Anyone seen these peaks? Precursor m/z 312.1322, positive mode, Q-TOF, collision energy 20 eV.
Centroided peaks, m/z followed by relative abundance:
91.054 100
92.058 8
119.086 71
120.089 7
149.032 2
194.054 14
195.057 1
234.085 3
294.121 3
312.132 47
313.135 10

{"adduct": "[M+H]+", "neutral_mass": "311.1245", "fragments": "294.121 C15H15F3N3+; 194.054 C6H7F3N3O+; 119.086 C9H11+; 91.054 C7H7+", "neutral_losses": "H2O (water) to 294.121", "formula": "C15H16F3N3O", "rdbe": "8", "smiles": "c1ccc(C(C)CNC(=O)Cn2ccc(C(F)(F)F)n2)cc1"}
